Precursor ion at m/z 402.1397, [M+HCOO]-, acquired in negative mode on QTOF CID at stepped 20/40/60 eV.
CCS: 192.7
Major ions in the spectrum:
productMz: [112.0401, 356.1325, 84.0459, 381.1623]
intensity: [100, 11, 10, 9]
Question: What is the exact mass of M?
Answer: 357.1413
Question: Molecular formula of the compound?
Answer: C15H18F3N5O2
Question: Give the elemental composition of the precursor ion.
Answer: C16H19F3N5O4-
Question: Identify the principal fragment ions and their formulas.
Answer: 356.1325 C15H17F3N5O2-, 112.0401 C5H6NO2-, 84.0459 C4H6NO-
Question: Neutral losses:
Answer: CH2O2 (formic acid from the adduct) to 356.1325
Question: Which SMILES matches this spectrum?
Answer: CNC(=O)C1CC(=O)N(C2CN(c3nc(C)cc(C(F)(F)F)n3)C2)C1
